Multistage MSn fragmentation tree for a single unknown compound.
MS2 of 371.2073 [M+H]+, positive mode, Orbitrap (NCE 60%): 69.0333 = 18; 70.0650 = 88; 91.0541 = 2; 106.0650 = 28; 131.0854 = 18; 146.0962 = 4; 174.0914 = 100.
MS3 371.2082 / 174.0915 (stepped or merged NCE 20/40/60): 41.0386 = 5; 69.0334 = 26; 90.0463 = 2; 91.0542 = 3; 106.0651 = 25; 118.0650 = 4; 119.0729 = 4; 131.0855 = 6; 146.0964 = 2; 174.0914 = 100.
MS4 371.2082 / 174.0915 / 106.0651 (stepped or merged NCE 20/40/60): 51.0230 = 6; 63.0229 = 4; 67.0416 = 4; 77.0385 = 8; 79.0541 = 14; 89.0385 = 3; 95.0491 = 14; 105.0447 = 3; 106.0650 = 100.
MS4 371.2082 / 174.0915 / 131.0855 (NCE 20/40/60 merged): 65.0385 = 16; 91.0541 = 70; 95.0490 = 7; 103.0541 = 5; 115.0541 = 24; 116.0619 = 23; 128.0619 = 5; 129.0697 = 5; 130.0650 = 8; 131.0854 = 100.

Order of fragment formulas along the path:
C20H27N4O3+, minus C9H15N3O2 gives C11H12NO+, minus C4H4O gives C7H8N+
C20H27N4O3+, minus C9H15N3O2 gives C11H12NO+, minus CHNO gives C10H11+
Based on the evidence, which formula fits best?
C20H26N4O3
Structure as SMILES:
O=C(NC1CC1)C1CCCN1C(=O)NCc1ccc(N2CCCC2=O)cc1
